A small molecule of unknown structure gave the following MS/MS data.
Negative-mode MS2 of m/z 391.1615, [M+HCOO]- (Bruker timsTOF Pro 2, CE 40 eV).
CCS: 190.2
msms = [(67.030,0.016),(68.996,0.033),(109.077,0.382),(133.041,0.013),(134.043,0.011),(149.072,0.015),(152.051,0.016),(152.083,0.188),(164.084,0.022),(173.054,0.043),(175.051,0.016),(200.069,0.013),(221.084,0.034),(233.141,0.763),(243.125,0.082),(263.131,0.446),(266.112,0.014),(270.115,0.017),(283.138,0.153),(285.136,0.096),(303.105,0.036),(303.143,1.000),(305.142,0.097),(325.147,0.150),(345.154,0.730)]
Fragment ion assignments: 345.154 C15H20F3N4O2-; 325.147 C15H19F2N4O2-; 303.143 C13H18F3N4O-; 283.138 C13H17F2N4O-; 263.131 C13H16FN4O-; 233.141 C12H17N4O-; 152.083 C7H10N3O-; 109.077 C6H9N2-
Elemental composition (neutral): C15H21F3N4O2
Ring/double-bond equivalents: 6
functional_groups: amide; piperidine; pyrazole; trifluoromethyl
Propose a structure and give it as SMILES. CC(=O)N1CC(NC(=O)c2cnn(C(C)C)c2)CCC1C(F)(F)F
Compound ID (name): N-[1-acetyl-6-(trifluoromethyl)piperidin-3-yl]-1-(propan-2-yl)-1H-pyrazole-4-carboxamide
